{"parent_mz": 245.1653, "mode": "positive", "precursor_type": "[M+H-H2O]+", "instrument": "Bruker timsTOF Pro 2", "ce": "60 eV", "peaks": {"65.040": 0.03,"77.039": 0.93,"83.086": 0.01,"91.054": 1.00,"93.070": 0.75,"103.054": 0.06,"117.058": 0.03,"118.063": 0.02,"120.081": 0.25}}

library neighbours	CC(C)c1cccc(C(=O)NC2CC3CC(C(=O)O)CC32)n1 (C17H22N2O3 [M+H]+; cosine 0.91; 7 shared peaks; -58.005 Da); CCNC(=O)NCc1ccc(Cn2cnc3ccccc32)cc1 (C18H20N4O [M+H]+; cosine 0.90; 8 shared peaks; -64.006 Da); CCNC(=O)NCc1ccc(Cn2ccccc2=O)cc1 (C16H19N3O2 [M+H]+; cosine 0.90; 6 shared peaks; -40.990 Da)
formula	C15H22N2O2
groups	alcohol; urea; benzene ring
smiles	O=C(NCc1ccccc1CO)NCC1CCCC1
